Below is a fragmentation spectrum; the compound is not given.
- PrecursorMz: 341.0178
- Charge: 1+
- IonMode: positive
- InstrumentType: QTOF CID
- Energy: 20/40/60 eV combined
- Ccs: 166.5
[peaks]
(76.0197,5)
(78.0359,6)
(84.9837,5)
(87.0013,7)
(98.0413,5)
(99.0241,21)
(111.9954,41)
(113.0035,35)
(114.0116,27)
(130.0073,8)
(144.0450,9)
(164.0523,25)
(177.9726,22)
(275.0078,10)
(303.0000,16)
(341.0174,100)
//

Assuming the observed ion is [M+H]+, M is 341.0178 - 1.0073 = 340.0105 Da.
Even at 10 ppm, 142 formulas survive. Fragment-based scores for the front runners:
C9H10FN2O9P -0.8 ppm, 100%
C8H5F4N6O3P +2.5 ppm, 100%
C11H11ClF2N2O4S +2.7 ppm, 100%
The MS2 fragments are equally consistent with C11H11ClF2N2O4S and with C9H10FN2O9P; C11H11ClF2N2O4S is the formula (+2.7 ppm, RDBE 6).
Main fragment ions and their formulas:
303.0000 C11H9ClFN2O3S+, loss of FH3O
177.9726 C5H5ClNO2S+, loss of C6H7F2NO2
164.0523 C6H8F2NO2+, loss of C5H4ClNO2S
144.0450 C6H7FNO2+, loss of C5H5ClFNO2S
113.0035 C5H2FO2+, loss of C6H10ClFN2O2S
111.9954 C5H3ClN+, loss of C6H9F2NO4S
99.0241 C5H4FO+, loss of C6H8ClFN2O3S
So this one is 1-[(5-chloropyridin-3-yl)sulfonyl]-4,4-difluoropiperidine-3-carboxylic acid, C11H11ClF2N2O4S, with SMILES O=C(O)C1CN(S(=O)(=O)c2cncc(Cl)c2)CCC1(F)F.
